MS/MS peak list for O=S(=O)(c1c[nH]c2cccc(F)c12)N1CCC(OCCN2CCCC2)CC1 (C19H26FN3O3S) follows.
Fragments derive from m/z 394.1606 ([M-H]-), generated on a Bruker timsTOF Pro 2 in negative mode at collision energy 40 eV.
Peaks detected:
113.027 2, 133.033 61 = C5H9O2S-, 149.028 43 = C5H9O3S-, 196.995 65 = C8H4FNO2S-, 394.160 100 = C19H25FN3O3S-
CCS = 192.8
